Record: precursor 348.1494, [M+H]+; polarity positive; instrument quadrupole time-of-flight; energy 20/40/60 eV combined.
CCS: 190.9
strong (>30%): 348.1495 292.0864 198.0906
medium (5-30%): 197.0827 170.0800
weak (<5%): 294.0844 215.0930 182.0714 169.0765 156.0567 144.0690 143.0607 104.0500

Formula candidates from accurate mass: C16H21N5O2S (+1.5 ppm), C13H25N5O2S2 (-8.2 ppm), C20H23ClFNO (-8.9 ppm); 63 CHNOPSFCl formulas within 10 ppm
Q: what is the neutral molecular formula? C16H21N5O2S
Deduced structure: CNS(=O)(=O)c1ccc2c(c1)nc(-c1cnn(C(C)(C)C)c1)n2C
